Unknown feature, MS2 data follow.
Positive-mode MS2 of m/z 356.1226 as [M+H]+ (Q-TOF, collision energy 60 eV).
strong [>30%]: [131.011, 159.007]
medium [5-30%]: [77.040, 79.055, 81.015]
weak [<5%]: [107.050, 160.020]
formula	C16H16F3N3O3
rdbe	9
smiles	c1cc(C(=O)NCC2CC(c3nc(C)no3)CC2O)c(F)c(F)c1F
